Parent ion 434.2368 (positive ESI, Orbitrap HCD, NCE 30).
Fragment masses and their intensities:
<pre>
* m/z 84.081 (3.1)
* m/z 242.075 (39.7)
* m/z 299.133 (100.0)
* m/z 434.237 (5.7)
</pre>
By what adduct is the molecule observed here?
[M+H]+
Which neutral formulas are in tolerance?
C13H32FN7O8 (-0.3 ppm), C25H31N5S (-1.1 ppm), C22H32FN5OS (-3.8 ppm), C19H35F4NO3S (+5.0 ppm); 45 CHNOPSFCl formulas within 5 ppm
Which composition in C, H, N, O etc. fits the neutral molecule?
C25H31N5S
Annotate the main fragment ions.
299.133 C16H19N4S+; 242.075 C13H12N3S+; 84.081 C5H10N+
List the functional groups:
tertiary amine; aniline nitrogen; benzene ring; pyridine; piperazine
Give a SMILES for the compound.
Cc1cccc(CCNC(=S)Nc2ccc3nc(N4CCN(C)CC4)cc(C)c3c2)c1
What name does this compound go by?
3-[4-METHYL-2-(4-METHYLPIPERAZIN-1-YL)QUINOLIN-6-YL]-1-[2-(3-METHYLPHENYL)ETHYL]THIOUREA
